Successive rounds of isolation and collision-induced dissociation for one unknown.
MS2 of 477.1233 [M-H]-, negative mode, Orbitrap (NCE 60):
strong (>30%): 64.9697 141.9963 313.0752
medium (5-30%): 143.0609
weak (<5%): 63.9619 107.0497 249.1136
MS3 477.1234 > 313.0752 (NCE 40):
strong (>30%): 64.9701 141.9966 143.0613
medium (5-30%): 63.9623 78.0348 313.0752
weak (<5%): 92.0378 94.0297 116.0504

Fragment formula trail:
C24H21N4O5S- -(C9H8O3)-> C15H13N4O2S-
formula	C24H22N4O5S
class	Organoheterocyclic compounds > Azoles > Pyrazoles
smiles	O=C(O)COc1cccc(CN(Cc2ccc(-n3cccn3)cc2)S(=O)(=O)c2cccnc2)c1
name	Taprenepag
